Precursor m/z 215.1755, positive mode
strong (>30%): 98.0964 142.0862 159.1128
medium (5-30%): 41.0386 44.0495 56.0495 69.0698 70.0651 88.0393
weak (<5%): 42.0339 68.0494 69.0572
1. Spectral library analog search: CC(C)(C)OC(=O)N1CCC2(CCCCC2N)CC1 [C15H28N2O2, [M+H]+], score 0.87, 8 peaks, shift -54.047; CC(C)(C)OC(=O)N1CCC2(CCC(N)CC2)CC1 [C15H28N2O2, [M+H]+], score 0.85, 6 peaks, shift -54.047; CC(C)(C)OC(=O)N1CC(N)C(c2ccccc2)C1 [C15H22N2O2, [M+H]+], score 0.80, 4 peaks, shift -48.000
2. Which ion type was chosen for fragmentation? [M+H]+
3. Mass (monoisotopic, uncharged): 214.1681
4. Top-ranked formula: C11H22N2O2
5. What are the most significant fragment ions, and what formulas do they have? 159.1128 C7H15N2O2+, 142.0862 C7H12NO2+, 98.0964 C6H12N+, 69.0698 C5H9+, 44.0495 C2H6N+
6. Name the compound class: Organoheterocyclic compounds > Piperidines
7. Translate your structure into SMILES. CC(C)(C)OC(=O)N1CCC(CN)CC1
8. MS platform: Orbitrap ID-X, MSn scans merged into one pseudo-MS2
9. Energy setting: stepped or merged NCE 15/20/40/60
